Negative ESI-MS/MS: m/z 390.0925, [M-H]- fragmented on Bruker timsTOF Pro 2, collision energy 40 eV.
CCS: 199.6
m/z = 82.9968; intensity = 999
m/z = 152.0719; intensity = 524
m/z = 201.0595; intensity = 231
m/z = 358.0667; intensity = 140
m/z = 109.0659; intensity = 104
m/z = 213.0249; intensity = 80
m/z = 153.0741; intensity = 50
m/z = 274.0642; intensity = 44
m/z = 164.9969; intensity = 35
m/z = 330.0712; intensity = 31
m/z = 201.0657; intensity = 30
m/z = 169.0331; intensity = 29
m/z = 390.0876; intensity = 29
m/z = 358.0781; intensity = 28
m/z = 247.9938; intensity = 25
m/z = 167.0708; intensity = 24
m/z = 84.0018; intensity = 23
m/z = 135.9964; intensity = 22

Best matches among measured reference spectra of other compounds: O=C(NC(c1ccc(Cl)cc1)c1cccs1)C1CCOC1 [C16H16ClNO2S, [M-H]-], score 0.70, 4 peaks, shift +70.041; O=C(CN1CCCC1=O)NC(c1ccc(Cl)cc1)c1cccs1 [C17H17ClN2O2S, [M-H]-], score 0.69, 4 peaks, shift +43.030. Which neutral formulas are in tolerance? C11H18N7O7P (-1.9 ppm), C20H19ClFNO4 (+2.8 ppm), C20H22ClNO3S (-2.9 ppm), C15H19F2N3O5S (-4.0 ppm), C23H15F2NO3 (-5.7 ppm); 154 CHNOPSFCl formulas within 10 ppm. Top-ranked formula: C20H22ClNO3S. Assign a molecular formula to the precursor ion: C20H21ClNO3S-. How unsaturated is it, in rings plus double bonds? 10. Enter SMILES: COC(=O)C1CCCC(C(=O)NC(c2ccc(Cl)cc2)c2cccs2)C1.
